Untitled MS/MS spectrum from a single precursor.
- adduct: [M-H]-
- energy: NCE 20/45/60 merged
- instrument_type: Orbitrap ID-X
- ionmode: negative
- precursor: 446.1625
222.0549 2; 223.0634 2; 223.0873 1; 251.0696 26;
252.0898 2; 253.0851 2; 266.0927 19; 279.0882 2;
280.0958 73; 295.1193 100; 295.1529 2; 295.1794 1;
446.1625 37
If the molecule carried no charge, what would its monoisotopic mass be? 447.1707. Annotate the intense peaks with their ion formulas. 295.1193 C16H15N4O2-, 266.0927 C15H12N3O2-. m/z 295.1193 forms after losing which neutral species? C8H6FNO. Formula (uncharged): C24H22FN5O3. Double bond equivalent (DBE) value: 16. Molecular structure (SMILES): COc1ccc(-c2cc3nc4c(c(=O)n3[nH]2)CN(C(=O)NCc2cccc(F)c2)CC4)cc1.
